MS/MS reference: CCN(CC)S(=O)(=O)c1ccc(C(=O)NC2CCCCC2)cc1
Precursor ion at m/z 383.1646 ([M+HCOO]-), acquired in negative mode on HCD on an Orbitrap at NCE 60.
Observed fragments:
minor: m/z 63.962 [O2S-]
moderate: m/z 136.043 139.993 184.043
major: m/z 44.998
